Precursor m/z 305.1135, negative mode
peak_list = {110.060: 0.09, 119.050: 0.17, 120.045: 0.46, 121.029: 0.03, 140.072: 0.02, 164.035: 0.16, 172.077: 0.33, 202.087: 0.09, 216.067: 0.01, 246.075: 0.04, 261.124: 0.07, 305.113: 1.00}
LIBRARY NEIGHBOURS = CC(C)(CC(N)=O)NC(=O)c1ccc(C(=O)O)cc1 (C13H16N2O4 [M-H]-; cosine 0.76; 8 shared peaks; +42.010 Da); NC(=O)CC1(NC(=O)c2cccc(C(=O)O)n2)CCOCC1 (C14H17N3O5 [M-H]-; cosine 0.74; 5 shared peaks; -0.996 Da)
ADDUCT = [M-H]-
FORMULA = C15H18N2O5
FRAGMENTS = 202.087 C12H12NO2-; 172.077 C11H10NO-; 164.035 C8H6NO3-; 120.045 C7H6NO-; 110.060 C6H8NO-
GROUPS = carboxylic acid; amide; benzene ring
SMILES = NC(=O)CC1(NC(=O)c2ccc(C(=O)O)cc2)CCOCC1
INSTRUMENT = Bruker timsTOF Pro 2
COLLISION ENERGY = 20/40/60 eV combined
CCS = 194.9
